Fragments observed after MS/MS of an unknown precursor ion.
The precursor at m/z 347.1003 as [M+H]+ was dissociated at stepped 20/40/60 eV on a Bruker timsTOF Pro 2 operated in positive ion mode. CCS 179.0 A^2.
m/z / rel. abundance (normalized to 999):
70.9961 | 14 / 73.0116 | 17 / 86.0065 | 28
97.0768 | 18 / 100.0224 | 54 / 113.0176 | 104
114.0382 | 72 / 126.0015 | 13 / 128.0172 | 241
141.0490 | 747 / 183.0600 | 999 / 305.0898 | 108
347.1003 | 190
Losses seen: C2H2O (ketene) to 305.0898
Which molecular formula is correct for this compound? C16H18N4OS2
Which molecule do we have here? N-(4-{[(3-cyano-4,6-dimethylpyridin-2-yl)sulfanyl]methyl}-1,3-thiazol-2-yl)-N-ethylacetamide
Proposed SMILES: S(Cc1csc(N(CC)C(C)=O)n1)c1nc(C)cc(C)c1C#N
